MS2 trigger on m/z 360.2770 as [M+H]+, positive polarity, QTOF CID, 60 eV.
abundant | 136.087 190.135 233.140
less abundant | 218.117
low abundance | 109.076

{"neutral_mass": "359.2685", "precursor_ion": "C20H34N5O+", "fragments": "233.140 C12H17N4O+; 190.135 C11H16N3+; 136.087 C7H10N3+", "formula": "C20H33N5O", "rdbe": "7", "smiles": "CCc1cc(N2CCC(NC(=O)N3CCCCC3C(C)C)CC2)ncn1"}
